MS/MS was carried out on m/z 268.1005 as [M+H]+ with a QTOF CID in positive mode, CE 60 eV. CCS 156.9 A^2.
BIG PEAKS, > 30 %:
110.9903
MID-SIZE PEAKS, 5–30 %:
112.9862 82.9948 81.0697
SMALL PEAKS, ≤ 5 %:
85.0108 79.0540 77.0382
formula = C13H17NO3S
name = 2-[(1S,2S)-2-(thiophene-2-amido)cyclohexyl]acetic acid
smiles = O=C(NC1CCCCC1CC(=O)O)c1cccs1
